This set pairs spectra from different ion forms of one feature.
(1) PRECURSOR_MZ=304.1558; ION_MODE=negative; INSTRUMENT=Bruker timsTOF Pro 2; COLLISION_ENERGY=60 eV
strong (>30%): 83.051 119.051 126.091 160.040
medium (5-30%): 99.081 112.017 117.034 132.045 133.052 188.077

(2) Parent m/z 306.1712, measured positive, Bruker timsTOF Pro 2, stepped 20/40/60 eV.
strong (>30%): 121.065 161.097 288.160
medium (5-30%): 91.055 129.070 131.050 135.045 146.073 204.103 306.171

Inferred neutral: 305.1631 from 304.1558 as [M-H]-; 305.1639 from 306.1712 as [M+H]+
{"formula": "C17H23NO4", "fragments": "from the [M+H]+ precursor, 288.160 C17H22NO3+; 204.103 C12H14NO2+; 161.097 C11H13O+; 146.073 C10H10O+; 121.065 C8H9O+", "smiles": "OC(=O)C(C)(C)CC(=O)N1CCC(c2ccc(OC)cc2)C1"}
